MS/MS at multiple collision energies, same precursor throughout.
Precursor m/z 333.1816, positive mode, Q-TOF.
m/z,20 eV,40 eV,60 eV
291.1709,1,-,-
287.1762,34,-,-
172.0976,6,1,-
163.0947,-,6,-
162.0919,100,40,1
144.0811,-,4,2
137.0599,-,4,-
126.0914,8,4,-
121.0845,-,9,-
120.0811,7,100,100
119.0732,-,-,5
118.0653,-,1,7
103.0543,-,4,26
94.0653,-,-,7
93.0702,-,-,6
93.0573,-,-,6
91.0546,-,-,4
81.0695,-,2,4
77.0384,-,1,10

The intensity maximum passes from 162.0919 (C10H12NO+) at low energy to 120.0811 (C8H10N+) at high energy.
Adduct	[M+H]+
Fragments	287.1762 C17H23N2O2+; 162.0919 C10H12NO+; 120.0811 C8H10N+; 103.0543 C8H7+; 77.0384 C6H5+
Formula	C18H24N2O4
Smiles	CC(=O)Nc1cccc(C(C)NC(=O)C2CCC(C(=O)O)CC2)c1
